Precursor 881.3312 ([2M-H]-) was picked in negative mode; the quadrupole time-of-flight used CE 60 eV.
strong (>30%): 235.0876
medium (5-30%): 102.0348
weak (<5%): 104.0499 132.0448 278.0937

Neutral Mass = 441.1689
Formula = C26H23N3O4
Groups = carboxylic acid; amide; benzene ring
Smiles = Cc1ccc(C(CNC(=O)c2nn(Cc3ccccc3)c(=O)c3ccccc23)C(=O)O)cc1
